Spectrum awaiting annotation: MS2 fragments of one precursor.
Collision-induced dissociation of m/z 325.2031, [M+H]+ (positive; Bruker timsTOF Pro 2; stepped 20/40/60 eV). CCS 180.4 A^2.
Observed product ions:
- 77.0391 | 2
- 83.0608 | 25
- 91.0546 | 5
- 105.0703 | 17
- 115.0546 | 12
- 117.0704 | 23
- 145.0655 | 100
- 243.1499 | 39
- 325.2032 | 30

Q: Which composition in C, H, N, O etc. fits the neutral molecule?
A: C19H24N4O
Q: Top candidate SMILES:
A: CN1CCN(C(=O)c2ccc3c(c2)CCC3)CC1c1nccn1C
Q: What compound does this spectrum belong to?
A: 4-(2,3-dihydro-1H-indene-5-carbonyl)-1-methyl-2-(1-methyl-1H-imidazol-2-yl)piperazine
